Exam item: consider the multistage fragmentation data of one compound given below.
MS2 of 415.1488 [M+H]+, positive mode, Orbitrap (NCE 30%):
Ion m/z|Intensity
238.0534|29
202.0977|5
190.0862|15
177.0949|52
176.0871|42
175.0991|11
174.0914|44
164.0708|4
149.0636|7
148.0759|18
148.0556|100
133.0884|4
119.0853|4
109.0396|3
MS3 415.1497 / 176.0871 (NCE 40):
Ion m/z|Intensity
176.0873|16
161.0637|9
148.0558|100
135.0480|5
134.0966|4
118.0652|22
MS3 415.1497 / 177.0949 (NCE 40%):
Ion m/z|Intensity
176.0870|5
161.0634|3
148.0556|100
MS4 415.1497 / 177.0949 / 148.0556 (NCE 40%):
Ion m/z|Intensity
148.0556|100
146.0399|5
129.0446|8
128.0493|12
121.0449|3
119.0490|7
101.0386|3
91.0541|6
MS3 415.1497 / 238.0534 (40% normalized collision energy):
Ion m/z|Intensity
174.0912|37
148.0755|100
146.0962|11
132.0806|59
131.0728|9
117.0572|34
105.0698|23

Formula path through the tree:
C22H24FN2O3S+, minus C11H13NO3S gives C11H11FN+
C22H24FN2O3S+, minus C11H12FN gives C11H12NO3S+
Formula	C22H23FN2O3S
Smiles	CC(=O)N1c2ccc(S(=O)(=O)N3CC4(CCC4)c4c(F)cccc43)cc2CC1C
